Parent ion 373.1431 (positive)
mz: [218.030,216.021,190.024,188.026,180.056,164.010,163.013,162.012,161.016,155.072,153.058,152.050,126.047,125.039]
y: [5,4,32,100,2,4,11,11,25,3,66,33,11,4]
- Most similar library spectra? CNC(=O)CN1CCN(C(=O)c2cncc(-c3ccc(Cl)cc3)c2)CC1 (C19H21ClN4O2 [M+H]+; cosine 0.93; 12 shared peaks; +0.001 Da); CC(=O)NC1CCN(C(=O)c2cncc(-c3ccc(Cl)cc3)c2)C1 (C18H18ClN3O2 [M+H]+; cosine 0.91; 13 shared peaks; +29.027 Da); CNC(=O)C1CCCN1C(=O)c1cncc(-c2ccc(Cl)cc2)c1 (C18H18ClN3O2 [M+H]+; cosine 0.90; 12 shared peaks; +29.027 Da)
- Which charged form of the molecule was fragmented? [M+H]+
- Provide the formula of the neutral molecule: C19H21ClN4O2
- In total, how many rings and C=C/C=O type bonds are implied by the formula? 11
- Elucidated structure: CCNC(=O)N1CCN(C(=O)c2cncc(-c3ccc(Cl)cc3)c2)CC1
- Instrument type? Bruker timsTOF Pro 2
- CE: 60 eV
- CCS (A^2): 194.1
